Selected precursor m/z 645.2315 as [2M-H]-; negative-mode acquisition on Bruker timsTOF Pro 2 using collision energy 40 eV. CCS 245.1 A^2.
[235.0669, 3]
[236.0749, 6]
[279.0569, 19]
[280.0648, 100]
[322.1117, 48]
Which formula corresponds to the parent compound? C16H21NO4S
Precursor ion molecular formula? C32H41N2O8S2-
Ring/double-bond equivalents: 7
Structure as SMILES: c1cc(C(=O)N2CCC(C)(C(=O)O)C2)ccc1S(=O)C(C)C
